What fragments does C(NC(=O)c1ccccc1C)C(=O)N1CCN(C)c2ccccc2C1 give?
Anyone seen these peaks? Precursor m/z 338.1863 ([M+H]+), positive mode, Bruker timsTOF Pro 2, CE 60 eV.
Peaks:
{"MZ": [91.055,118.065,119.050,120.081,121.088,130.066,131.073,134.097,146.097], "I": [1.00,0.03,0.42,0.08,0.04,0.03,0.11,0.18,0.08], "annotation": ["C7H7+","C8H8N+","C8H7O+","C8H10N+","C8H11N+","C9H8N+","C9H9N+","C9H12N+","C10H12N+"]}
